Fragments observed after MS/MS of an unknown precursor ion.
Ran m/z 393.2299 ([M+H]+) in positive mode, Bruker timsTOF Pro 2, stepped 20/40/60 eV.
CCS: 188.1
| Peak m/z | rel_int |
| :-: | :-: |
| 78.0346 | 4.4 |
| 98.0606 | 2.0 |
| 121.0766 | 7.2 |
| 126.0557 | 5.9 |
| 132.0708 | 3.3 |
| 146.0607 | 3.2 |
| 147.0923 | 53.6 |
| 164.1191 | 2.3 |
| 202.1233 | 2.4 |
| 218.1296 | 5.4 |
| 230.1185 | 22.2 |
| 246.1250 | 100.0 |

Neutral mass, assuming [M+H]+: 393.2299 - 1.0073 = 392.2226 Da.
Formula: C23H28N4O2, +3.6 ppm, RDBE 12 (one of 54 candidates at 10 ppm).
Peak-by-peak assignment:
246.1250 C13H16N3O2+, loss of C10H13N
230.1185 C14H16NO2+, loss of C9H13N3
218.1296 C12H16N3O+, loss of C11H13NO
147.0923 C9H11N2+, loss of C14H18N2O2
126.0557 C6H8NO2+, loss of C17H21N3
121.0766 C7H9N2+, loss of C16H20N2O2
78.0346 C5H4N+, loss of C18H25N3O2
Our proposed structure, Cc1ccc2c(c1)N(C(=O)CCC(=O)N1CCN(c3ccccn3)CC1)CCC2, matches the formula C23H28N4O2.
